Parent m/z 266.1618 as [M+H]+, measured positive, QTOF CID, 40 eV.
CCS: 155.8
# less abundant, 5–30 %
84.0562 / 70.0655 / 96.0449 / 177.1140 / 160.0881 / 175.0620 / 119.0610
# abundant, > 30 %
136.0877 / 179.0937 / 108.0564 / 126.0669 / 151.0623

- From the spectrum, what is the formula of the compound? C12H19N5O2
- Any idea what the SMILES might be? CCNC(=O)N1CCC(n2ccc(NC(C)=O)n2)C1
